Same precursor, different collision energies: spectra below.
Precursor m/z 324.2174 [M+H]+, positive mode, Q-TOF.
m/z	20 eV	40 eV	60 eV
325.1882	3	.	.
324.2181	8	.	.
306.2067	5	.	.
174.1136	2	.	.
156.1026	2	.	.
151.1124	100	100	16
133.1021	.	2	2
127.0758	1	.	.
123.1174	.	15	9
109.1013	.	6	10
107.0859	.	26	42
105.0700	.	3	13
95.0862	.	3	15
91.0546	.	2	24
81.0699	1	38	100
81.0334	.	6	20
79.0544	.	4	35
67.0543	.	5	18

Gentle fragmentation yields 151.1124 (C10H15O+) as the main ion, while stronger fragmentation makes 81.0699 (C6H9+) the main ion.
Peak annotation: 151.1124 C10H15O+; 123.1174 C9H15+; 109.1013 C8H13+; 107.0859 C8H11+; 105.0700 C8H9+; 95.0862 C7H11+; 91.0546 C7H7+; 81.0699 C6H9+
Provide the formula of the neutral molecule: C18H29NO4
Identify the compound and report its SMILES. CC1(C)CCC(=CC(=O)NCC(C(=O)O)C2CCOCC2)CC1
